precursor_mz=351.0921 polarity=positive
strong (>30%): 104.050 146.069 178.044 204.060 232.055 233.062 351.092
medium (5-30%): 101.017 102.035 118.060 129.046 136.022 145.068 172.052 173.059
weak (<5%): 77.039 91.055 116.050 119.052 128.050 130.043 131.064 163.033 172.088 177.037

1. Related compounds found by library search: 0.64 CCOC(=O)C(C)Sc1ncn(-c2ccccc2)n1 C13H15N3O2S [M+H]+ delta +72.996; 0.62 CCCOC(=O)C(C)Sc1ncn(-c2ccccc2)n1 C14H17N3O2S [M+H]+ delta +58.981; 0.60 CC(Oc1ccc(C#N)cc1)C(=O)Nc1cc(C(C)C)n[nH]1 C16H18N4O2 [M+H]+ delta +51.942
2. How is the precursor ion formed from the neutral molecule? [M+H]+
3. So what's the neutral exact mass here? 350.0837
4. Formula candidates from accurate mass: C9H23ClN4O4S2 (-0.3 ppm), C18H14N4O2S (+3.1 ppm), C25H15Cl (-4.0 ppm), C10H18N6O4S2 (+4.9 ppm), C11H16F5N2O3P (+8.4 ppm); 118 CHNOPSFCl formulas within 10 ppm
5. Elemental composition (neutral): C18H14N4O2S
6. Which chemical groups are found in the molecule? amide, nitrile, benzene ring
7. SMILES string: CC(Oc1ccc(C#N)cc1)C(=O)Nc1nc(-c2ccccc2)ns1
8. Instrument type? Bruker timsTOF Pro 2
9. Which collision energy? 20/40/60 eV combined
10. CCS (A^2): 191.1
